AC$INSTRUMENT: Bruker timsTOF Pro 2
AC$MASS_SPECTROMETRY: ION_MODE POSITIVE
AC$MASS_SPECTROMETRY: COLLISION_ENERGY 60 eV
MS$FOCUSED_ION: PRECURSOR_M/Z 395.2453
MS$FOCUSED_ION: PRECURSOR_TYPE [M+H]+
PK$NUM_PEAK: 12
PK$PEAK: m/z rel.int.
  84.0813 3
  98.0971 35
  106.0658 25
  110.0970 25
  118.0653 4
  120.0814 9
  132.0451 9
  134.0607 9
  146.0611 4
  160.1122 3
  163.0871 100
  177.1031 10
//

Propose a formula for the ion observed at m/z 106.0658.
C7H8N+
Write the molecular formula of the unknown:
C23H30N4O2
RDBE:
11
Connectivity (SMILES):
CNC(=O)c1cccc(NC(=O)C(C)N2CCC(N(C)c3ccccc3)CC2)c1
